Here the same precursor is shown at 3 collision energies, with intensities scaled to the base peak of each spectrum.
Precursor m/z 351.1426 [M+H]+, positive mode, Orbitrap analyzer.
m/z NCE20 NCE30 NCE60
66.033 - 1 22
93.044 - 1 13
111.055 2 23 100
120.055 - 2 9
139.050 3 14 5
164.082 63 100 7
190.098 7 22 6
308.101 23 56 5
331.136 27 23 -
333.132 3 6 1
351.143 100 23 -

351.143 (C17H18F3N4O+) rules the low-energy spectrum, and 111.055 (C5H7N2O+) rules the high-energy one.
FRAGMENTS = 331.136 C17H17F2N4O+, 308.101 C15H13F3N3O+, 190.098 C10H12N3O+, 164.082 C8H10N3O+, 111.055 C5H7N2O+, 93.044 C5H5N2+, 66.033 C4H4N+
FORMULA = C17H17F3N4O
SMILES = Cc1cncc(C(=O)N2CCN(c3cccc(C(F)(F)F)c3)CC2)n1
